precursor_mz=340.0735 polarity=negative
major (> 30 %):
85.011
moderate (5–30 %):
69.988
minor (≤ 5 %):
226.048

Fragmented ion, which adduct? [M-H]-
Which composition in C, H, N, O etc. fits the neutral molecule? C15H14F3N3OS
Proposed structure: CCc1nnsc1C(=O)NC1CC1c1ccccc1C(F)(F)F
MS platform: Bruker timsTOF Pro 2
Energy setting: 20/40/60 eV combined
Collision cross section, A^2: 176.5
